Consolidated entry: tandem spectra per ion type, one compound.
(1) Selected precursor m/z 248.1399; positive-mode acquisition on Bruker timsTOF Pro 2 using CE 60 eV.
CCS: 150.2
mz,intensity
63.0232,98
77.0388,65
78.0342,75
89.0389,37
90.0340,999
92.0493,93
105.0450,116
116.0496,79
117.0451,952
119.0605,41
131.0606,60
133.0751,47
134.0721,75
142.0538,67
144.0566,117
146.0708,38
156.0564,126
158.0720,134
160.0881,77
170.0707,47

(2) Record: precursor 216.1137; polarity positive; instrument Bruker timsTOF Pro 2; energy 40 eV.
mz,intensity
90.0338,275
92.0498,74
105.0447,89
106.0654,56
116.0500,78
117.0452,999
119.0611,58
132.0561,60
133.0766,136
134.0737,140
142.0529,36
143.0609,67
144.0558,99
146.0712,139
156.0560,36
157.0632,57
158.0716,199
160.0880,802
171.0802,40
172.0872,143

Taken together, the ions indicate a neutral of 247.1326 from 248.1399 as [M+H]+, 247.1326 from 216.1137 as [M+H-CH3OH]+.
1. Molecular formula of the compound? C13H17N3O2
2. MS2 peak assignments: from the [M+H]+ precursor, 158.0720 C9H8N3+, 156.0564 C9H6N3+, 144.0566 C8H6N3+, 117.0451 C7H5N2+, 90.0340 C6H4N+
3. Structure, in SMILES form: n1c(C#N)ccc(C)c1N1CCOC(COC)C1
